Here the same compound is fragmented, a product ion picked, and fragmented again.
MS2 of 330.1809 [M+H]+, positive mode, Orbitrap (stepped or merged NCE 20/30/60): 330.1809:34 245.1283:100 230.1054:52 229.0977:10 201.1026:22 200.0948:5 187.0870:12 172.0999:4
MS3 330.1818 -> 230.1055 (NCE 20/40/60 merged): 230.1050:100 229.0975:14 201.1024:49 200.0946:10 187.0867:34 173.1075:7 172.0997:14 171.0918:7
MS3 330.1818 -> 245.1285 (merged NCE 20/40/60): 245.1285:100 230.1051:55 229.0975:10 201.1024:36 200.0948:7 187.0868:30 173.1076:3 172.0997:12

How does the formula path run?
C18H24N3O3+ -(C5H10NO)-> C13H14N2O2+
C18H24N3O3+ -(C4H7NO)-> C14H17N2O2+
1. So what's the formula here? C18H23N3O3
2. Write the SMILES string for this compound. CC(C)NC(=O)N1Cc2c(C)nc3c(OC)cc(OC)cc3c2C1
